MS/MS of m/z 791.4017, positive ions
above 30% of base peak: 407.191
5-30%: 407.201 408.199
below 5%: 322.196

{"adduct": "[2M+Na]+", "neutral_mass": "384.2049", "formula": "C22H28N2O4", "instrument": "Bruker timsTOF Pro 2", "collision_energy": "40 eV", "ccs": "282.2"}
